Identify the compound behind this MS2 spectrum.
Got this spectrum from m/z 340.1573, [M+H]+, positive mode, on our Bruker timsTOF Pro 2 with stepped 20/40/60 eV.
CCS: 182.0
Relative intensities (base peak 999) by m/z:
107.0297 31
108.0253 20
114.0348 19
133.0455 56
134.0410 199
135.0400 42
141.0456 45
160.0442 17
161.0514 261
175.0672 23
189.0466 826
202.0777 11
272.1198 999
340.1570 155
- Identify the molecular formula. C18H18FN5O
- Translate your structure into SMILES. O=C(c1ccc(-n2cccn2)c(F)c1)N1CCCC1Cn1cccn1
- Putative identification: 1-(2-fluoro-4-{2-[(1H-pyrazol-1-yl)methyl]pyrrolidine-1-carbonyl}phenyl)-1H-pyrazole
